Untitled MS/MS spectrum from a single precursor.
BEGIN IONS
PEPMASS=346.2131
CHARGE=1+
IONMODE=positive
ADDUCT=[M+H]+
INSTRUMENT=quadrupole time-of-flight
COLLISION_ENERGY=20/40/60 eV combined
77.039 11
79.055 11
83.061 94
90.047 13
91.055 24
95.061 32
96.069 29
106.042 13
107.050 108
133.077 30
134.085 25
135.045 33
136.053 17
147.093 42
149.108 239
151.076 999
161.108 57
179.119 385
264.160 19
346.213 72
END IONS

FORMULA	C19H27N3O3
SMILES	COc1ccc(CNC(c2nccn2C)C2CCOCC2)cc1OC
NAME	[(3,4-dimethoxyphenyl)methyl][(1-methyl-1H-imidazol-2-yl)(oxan-4-yl)methyl]amine
